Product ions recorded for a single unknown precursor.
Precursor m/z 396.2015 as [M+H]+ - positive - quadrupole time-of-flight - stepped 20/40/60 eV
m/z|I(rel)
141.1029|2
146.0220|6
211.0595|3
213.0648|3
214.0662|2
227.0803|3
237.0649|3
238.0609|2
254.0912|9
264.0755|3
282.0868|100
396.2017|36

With [M+H]+ as the ion type, we get M = 396.2015 - 1.0073 = 395.1942.
Of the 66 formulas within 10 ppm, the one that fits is C19H24F3N5O (+2.3 ppm, RDBE 9).
Given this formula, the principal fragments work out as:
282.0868 C13H11F3N3O+, loss of C6H14N2
264.0755 C13H9F3N3+, loss of C6H16N2O
254.0912 C12H11F3N3+, loss of C7H14N2O
146.0220 C6H3F3N+, loss of C13H22N4O
Substructure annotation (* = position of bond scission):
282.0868 *C(=O)c1cnn(-c2ccc(C(F)(F)F)cn2)c1C(C)C
254.0912 *c1cnn(-c2ccc(C(F)(F)F)cn2)c1C(C)C
146.0220 *c1ccc(C(F)(F)F)cn1
Final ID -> CNCC1CCN(C(=O)c2cnn(-c3ccc(C(F)(F)F)cn3)c2C(C)C)C1 | C19H24F3N5O
